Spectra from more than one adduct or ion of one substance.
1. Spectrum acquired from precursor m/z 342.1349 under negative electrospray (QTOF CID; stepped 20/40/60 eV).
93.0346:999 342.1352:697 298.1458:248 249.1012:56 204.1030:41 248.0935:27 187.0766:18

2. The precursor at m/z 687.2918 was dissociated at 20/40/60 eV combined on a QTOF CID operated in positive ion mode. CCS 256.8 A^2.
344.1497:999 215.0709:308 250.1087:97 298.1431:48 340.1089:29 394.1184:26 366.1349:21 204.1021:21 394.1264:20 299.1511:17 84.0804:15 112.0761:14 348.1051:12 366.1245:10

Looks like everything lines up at 343.1422 from 342.1349 as [M-H]-, 343.1423 from 687.2918 as [2M+H]+ neutral.
Q: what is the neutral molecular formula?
C19H21NO5
Assign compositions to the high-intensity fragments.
from the [2M+H]+ precursor, 344.1497 C19H22NO5+, 298.1431 C18H20NO3+, 250.1087 C13H16NO4+, 215.0709 C13H11O3+
Propose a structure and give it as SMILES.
Cc1oc(C(=O)N2CCC(C)(C(=O)O)C2)cc1COc1ccccc1
